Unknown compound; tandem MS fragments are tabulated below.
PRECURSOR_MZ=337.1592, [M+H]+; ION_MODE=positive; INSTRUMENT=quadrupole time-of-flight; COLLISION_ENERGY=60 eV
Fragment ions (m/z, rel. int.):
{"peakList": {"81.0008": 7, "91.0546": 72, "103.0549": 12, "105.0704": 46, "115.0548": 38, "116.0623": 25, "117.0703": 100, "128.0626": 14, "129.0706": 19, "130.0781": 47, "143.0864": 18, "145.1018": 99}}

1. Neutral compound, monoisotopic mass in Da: 336.1508
2. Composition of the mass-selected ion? C17H25N2O3S+
3. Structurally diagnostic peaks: 91.0546 = benzyl/tropylium
4. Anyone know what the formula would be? C17H24N2O3S
5. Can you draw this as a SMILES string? N1(C(=O)NC2CCC(C)c3ccccc32)CCC(S(C)(=O)=O)C1
